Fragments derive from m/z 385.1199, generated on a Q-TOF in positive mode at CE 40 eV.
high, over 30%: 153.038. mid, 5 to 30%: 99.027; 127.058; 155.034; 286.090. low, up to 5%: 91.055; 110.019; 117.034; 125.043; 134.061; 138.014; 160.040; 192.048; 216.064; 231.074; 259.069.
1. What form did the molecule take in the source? [M+H]+
2. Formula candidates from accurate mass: C18H19F3N2O2S (+1.8 ppm), C15H27Cl2N2O3P (-2.6 ppm), C22H19F2O2P (+9.2 ppm); 161 CHNOPSFCl formulas within 10 ppm
3. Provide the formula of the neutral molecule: C18H19F3N2O2S
4. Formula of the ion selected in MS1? C18H20F3N2O2S+
5. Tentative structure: CCc1sc(C(=O)Nc2cc(C(=O)NCC(F)(F)F)ccc2C)cc1C
